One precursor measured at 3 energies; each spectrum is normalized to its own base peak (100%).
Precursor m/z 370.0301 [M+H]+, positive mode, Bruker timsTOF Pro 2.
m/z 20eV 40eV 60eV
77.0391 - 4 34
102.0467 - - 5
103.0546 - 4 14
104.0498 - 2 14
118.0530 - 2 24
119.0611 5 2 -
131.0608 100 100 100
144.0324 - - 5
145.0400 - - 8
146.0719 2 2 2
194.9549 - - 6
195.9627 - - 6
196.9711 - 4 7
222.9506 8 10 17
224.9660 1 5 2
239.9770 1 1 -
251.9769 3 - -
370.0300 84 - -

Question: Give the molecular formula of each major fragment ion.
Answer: 222.9506 C8H4BrN2O+, 131.0608 C8H7N2+, 118.0530 C7H6N2+, 77.0391 C6H5+
Question: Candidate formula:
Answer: C16H12BrN5O
Question: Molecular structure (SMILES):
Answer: O=C(NCc1ccc2c[nH]nc2c1)c1c[nH]c2ncc(Br)cc12
